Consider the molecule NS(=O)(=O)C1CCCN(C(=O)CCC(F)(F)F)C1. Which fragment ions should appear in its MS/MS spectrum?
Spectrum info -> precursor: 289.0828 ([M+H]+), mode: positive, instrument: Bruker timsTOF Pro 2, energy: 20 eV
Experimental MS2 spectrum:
"mass/charge","Relative intensity","annotation"
"84.0808","0.565","C5H10N+"
"165.0698","0.073","C5H13N2O2S+"
"188.0893","0.033",""
"208.0949","1.000","C9H13F3NO+"
"272.0566","0.216","C9H13F3NO3S+"
"289.0832","0.444","C9H16F3N2O3S+"
CCS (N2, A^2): 151.1
